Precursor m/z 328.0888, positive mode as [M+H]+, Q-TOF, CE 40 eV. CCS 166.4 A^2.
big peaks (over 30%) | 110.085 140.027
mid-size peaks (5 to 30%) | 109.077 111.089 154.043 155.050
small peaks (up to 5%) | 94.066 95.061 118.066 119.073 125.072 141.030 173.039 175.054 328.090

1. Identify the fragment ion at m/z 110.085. C6H10N2+
2. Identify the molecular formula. C14H18ClN3O2S
3. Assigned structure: CCN(c1ccccc1Cl)S(=O)(=O)c1c(C)nn(C)c1C
